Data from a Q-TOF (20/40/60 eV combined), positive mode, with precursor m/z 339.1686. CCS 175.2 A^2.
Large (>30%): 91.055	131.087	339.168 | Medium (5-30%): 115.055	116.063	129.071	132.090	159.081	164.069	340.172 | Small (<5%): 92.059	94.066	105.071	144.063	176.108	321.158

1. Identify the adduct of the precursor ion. [M+H]+
2. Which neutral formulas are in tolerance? C10H23ClF4N6 (+1.3 ppm), C18H21F3N2O (+2.1 ppm), C17H29ClF2S (-9.9 ppm); 43 CHNOPSFCl formulas within 10 ppm
3. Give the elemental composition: C18H21F3N2O
4. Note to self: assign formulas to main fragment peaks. 176.108 C11H14NO+, 164.069 C7H9F3N+, 159.081 C11H11O+
5. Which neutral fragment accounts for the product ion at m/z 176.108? C7H8F3N
6. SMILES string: Cc1ccccc1C1(C(=O)NCC23CNCC2(C(F)(F)F)C3)CC1
